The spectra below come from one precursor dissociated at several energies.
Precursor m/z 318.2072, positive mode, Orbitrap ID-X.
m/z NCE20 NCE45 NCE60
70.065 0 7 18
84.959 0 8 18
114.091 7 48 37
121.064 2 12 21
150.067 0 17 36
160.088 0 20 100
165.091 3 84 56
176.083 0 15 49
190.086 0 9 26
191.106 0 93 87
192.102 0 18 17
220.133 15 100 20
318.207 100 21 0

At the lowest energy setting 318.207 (C19H28NO3+) is the base peak; at the highest, 160.088 (C11H12O+) is.
Adduct	[M+H]+
Formula	C19H27NO3
Smiles	CCCCC1CN2CCc3cc(OC)c(OC)cc3C2CC1=O
